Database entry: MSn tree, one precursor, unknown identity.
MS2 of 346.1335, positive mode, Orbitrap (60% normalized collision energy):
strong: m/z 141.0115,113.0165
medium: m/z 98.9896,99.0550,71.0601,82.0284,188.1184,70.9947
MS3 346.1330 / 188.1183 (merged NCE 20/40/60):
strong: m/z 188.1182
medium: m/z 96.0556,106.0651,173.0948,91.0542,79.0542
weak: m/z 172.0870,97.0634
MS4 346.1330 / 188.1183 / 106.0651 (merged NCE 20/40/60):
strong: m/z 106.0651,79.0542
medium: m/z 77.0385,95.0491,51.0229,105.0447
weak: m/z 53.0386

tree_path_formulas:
C16H20N5O2S+, minus C5H6N2O2S gives C11H14N3+, minus C4H6N2 gives C7H8N+
Q: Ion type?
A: [M+H]+
Q: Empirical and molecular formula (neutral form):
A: C16H19N5O2S
Q: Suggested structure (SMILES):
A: CC(CC(=O)Nc1ccccc1C)=NNC(=O)Cc1csc(N)n1
